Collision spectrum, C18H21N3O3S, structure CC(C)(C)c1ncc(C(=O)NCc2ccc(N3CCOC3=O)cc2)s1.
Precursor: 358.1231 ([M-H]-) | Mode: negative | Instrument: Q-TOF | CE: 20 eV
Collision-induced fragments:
# BIG PEAKS [30-100%]
140.0540 [C7H10NS-],358.1235 [C18H20N3O3S-]
# MID-SIZE PEAKS [5-30%]
217.0626 [C11H9N2O3-],189.0671 [C10H9N2O2-]
CCS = 201.3
